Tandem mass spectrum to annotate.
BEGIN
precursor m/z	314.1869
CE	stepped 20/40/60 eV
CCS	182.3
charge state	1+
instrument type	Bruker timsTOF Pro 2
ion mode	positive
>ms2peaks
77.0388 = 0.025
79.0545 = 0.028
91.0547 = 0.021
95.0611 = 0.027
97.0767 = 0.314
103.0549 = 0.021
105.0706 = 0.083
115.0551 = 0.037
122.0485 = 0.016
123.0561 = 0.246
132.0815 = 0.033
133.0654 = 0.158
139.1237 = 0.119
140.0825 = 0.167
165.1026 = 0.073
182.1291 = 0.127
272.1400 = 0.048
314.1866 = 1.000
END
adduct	[M+H]+
formula	C18H23N3O2
smiles	c1ccc2c(c1)C(NC(=O)c1c(C)nn(CCC)c1C)C(O)C2
name	N-[(1R,2S)-2-hydroxy-2,3-dihydro-1H-inden-1-yl]-3,5-dimethyl-1-propyl-1H-pyrazole-4-carboxamide
